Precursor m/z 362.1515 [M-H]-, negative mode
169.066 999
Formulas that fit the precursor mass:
C16H24F3N3OS (-1.2 ppm), C21H21N3O3 (+1.3 ppm), C18H22FN3O4 (-1.8 ppm), C9H21F4N9S (+3.0 ppm), C11H24F3N5O3S (+9.9 ppm); 71 CHNOPSFCl formulas within 10 ppm
Identify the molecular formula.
C21H21N3O3
What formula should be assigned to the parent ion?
C21H20N3O3-
Annotate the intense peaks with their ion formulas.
169.066 C12H9O-
SMILES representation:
CC(Oc1ccc(-c2ccccc2)cc1)C(=O)NCc1nc(C2CC2)no1
Which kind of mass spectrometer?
Bruker timsTOF Pro 2
CE:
60 eV
Collision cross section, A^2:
197.3
